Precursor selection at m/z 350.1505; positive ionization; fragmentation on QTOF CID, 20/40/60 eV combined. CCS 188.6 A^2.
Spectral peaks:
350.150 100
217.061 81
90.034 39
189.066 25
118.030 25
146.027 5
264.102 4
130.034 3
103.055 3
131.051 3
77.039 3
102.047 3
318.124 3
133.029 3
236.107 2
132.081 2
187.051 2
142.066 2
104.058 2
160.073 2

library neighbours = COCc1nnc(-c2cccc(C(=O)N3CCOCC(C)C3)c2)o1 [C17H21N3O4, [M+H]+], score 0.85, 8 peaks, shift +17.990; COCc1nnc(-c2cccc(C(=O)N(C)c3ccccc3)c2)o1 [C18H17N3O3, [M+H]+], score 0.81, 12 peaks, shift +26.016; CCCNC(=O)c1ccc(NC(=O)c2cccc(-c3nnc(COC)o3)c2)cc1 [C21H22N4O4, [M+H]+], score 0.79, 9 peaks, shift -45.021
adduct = [M+H]+
formula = C20H19N3O3
fragments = 217.061 C11H9N2O3+; 189.066 C10H9N2O2+; 131.051 C9H7O+; 118.030 C7H4NO+; 103.055 C8H7+; 90.034 C6H4N+
diagnostic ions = 77.039 = phenyl
smiles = COCc1nnc(-c2cccc(C(=O)N3CCc4ccc(C)cc43)c2)o1
